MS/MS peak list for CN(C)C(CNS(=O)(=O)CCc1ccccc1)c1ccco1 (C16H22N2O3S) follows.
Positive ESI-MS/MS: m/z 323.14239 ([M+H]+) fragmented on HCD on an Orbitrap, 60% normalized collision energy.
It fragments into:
mass_to_charge = [105.06995, 109.05236, 81.03347, 46.06513, 79.05420, 80.04944, 103.05432, 95.04918]
I = [1000, 75, 70, 62, 61, 59, 44, 20]
annotation = ["C8H9+", "C6H7NO+", "C5H5O+", "C2H8N+", "C6H7+", "C5H6N+", "C8H7+", "C6H7O+"]
